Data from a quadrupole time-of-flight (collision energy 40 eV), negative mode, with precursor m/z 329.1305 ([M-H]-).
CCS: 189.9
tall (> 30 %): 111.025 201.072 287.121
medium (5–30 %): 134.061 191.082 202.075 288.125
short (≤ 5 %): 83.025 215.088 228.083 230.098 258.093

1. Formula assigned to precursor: C18H18FN2O3-
2. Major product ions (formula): 287.121 C16H16FN2O2-; 201.072 C13H10FO-; 111.025 C6H4FO-
3. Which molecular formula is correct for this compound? C18H19FN2O3
4. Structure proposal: CC(=O)NCC(=O)NCc1ccc(Oc2ccc(F)cc2)c(C)c1
